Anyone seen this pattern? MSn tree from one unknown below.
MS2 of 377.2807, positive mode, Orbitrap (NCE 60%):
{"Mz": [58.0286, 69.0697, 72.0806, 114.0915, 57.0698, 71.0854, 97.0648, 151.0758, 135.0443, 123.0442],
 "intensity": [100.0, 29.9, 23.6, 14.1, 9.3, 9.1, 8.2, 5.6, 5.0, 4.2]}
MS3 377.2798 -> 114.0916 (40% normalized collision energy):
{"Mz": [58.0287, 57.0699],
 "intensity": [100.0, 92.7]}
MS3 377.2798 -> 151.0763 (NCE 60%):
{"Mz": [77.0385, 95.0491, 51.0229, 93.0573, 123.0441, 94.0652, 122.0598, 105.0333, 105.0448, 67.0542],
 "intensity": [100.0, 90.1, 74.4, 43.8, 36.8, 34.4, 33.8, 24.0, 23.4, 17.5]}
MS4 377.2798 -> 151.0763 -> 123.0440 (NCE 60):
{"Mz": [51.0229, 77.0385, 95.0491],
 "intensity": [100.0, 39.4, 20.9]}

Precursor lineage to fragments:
C22H37N2O3+ -(C16H25NO2)-> C6H12NO+
C22H37N2O3+ -(C13H26N2O)-> C9H11O2+ -(C2H4)-> C7H7O2+
{"adduct": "[M+H]+", "formula": "C22H36N2O3", "smiles": "CCOc1cc(CNC2CCC(C)CC2)ccc1OCC(=O)NC(C)(C)C"}
